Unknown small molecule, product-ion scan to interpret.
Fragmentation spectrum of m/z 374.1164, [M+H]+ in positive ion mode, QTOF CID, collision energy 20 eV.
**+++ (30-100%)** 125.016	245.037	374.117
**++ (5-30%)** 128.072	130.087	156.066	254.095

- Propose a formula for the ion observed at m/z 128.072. C6H10NO2+
- Molecular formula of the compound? C20H20ClNO4
- rdbe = 11
- Resolved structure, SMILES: O=C(O)C1CCN(C(=O)c2ccccc2OCc2ccccc2Cl)CC1
- What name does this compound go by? 1-{2-[(2-chlorophenyl)methoxy]benzoyl}piperidine-4-carboxylic acid
